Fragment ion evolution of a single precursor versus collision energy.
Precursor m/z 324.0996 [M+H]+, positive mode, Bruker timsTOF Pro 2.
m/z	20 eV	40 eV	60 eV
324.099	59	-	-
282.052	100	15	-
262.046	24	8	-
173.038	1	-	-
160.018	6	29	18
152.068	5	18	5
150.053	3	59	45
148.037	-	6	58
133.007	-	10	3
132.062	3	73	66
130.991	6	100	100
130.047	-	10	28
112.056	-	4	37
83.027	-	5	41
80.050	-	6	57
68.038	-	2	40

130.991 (C3H3N2O2S+) becomes the base peak at high energy, while 282.052 (C9H11F3N3O2S+) holds that role at low energy.
{"formula": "C12H16F3N3O2S", "smiles": "C1(C(F)(F)F)=CCN(S(=O)(=O)c2cnn(C(C)C)c2)CC1"}
